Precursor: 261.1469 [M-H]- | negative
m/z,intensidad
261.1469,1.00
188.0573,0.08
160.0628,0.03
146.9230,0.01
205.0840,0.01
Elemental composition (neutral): C12H18N6O. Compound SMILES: CC(Nc1ncnc2nc[nH]c12)C(=O)NC(C)(C)C. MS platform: Orbitrap ID-X. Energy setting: NCE 20.
